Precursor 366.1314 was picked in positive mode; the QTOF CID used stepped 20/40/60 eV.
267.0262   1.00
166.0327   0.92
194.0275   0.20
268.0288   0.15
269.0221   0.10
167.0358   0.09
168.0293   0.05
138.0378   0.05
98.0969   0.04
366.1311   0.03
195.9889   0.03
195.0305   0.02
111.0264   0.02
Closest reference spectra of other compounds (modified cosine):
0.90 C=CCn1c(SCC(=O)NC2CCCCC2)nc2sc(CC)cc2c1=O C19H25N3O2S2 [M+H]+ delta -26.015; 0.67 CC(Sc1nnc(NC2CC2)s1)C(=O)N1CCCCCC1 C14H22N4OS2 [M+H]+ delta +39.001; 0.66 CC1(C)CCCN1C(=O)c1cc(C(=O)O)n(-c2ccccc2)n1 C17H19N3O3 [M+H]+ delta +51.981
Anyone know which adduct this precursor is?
[M+H]+
Computed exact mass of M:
365.1232
Top-ranked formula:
C17H23N3O2S2
Any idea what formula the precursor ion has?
C17H24N3O2S2+
Please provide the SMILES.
Cc1sc2nc(SCC(=O)N3CCCCCC3)n(C)c(=O)c2c1C
